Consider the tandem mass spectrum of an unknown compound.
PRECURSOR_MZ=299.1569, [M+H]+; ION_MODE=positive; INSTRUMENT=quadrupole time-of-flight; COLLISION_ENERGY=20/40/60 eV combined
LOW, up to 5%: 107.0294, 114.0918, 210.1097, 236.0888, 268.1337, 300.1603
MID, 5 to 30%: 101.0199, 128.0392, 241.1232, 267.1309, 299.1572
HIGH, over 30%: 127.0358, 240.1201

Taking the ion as [M+H]+, the neutral mass is 299.1569 - 1.0073 = 298.1496 Da.
A 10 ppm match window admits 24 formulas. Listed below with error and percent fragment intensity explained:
C10H26N4O2S2 -0.3 ppm, 85%
C15H20F2N2O2 +1.1 ppm, 93%
C9H22N4O7 +2.6 ppm, 32%
C10H21ClF2N6 +4.0 ppm, 33%
C8H17F3N8O +6.3 ppm, 32%
C10H26N4O2S2 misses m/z 107.0294; C15H20F2N2O2 gets it as C7H4F+.
C15H20F2N2O2 accounts for the largest share of fragment intensity and is selected (+1.1 ppm, RDBE 6).
Explained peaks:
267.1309 C14H17F2N2O+, loss of methanol (CH4O)
240.1201 C13H16F2NO+, loss of C2H5NO
127.0358 C7H5F2+, loss of C8H16N2O2
107.0294 C7H4F+, loss of C8H17FN2O2
Possible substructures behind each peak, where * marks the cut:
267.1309 *CC1(C(=O)NC)CCCN1Cc1ccc(F)c(F)c1
240.1201 *C1(COC)CCCN1Cc1ccc(F)c(F)c1
127.0358 *Cc1ccc(F)c(F)c1
The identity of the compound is CNC(=O)C1(COC)CCCN1Cc1ccc(F)c(F)c1, formula C15H20F2N2O2.
